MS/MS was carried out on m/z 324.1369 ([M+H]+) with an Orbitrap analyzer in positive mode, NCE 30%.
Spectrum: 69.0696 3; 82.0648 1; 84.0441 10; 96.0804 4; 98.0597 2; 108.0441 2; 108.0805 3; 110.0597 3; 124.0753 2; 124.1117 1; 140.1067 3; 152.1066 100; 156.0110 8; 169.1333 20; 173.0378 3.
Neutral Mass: 323.1304
Precursor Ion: C15H22N3O3S+
Fragments: 169.1333 C9H17N2O+; 156.0110 C6H6NO2S+; 152.1066 C9H14NO+; 96.0804 C6H10N+; 84.0441 C4H6NO+
Formula: C15H21N3O3S
Rdbe: 7
Groups: amide; secondary amine; sulfonamide; pyridine; piperidine
Smiles: O=C(NS(=O)(=O)Cc1ccccn1)C1CC1C1CCNCC1
